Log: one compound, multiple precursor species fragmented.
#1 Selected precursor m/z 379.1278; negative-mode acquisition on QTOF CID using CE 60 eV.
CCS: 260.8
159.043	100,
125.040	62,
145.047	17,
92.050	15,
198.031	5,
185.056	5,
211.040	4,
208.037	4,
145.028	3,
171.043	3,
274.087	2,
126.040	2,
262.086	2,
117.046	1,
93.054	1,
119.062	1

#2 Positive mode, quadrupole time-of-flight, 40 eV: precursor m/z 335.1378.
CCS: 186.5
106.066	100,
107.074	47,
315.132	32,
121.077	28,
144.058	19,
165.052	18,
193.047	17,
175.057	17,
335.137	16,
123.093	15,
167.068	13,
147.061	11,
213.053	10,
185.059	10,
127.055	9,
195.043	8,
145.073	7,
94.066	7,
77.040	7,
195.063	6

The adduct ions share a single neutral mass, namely 334.1296 from 379.1278 as [M+HCOO]-; 334.1305 from 335.1378 as [M+H]+.
1. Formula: C18H17F3N2O
2. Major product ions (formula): from the [M+H]+ precursor, 315.132 C18H17F2N2O+, 193.047 C11H7F2O+, 175.057 C11H8FO+, 165.052 C10H7F2+, 144.058 C10H8O+
3. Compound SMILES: Cc1ccc(CNC(=O)C2CC2c2cccc(C(F)(F)F)c2)cn1
